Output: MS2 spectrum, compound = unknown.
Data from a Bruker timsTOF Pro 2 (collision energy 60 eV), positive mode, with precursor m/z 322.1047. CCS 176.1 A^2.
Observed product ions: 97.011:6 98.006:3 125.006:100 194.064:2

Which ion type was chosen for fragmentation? [M+H]+
Determine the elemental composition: C15H19N3OS2
Q: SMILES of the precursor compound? c1(C(=O)NC2CCN(Cc3nccs3)CC2)ccc(C)s1
